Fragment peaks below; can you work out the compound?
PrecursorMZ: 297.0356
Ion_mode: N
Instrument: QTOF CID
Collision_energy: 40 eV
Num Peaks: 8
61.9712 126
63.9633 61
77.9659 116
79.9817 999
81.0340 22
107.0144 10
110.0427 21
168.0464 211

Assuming [M-H]-, subtracting the adduct gives 297.0356 + 1.0073 = 298.0429 Da for the neutral.
Searched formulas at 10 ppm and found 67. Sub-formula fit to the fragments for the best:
C12H11FN2O4S +1.7 ppm, 100%
C9H12F2N2O5S -2.1 ppm, 100%
C8H16ClN4O2PS +2.9 ppm, 100%
C10H16FO5PS -3.8 ppm, 100%
C12H14N2O3S2 -5.7 ppm, 100%
Candidates C12H11FN2O4S and C12H14N2O3S2 explain the spectrum equally; C12H11FN2O4S is correct (+1.7 ppm, RDBE 8).
Interpreting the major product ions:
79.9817 H2NO2S-, loss of C12H8FNO2
77.9659 NO2S-, loss of C12H10FNO2
63.9633 O2S-, loss of C12H10FN2O2
61.9712 NOS-, loss of C12H10FNO3
Fragment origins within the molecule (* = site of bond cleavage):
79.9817 *S(N)(=O)=O
77.9659 *S(N)(=O)=O
Formula C12H11FN2O4S - structure Cc1oc(C(=O)Nc2ccccc2F)cc1S(N)(=O)=O.
